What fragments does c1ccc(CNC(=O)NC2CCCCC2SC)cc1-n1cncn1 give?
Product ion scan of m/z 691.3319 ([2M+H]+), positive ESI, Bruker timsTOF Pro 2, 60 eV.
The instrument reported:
158.072 100
129.073 74
146.102 32
146.099 28
175.098 14
81.072 9
218.104 8
175.103 8
Ion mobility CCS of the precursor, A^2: 254.8
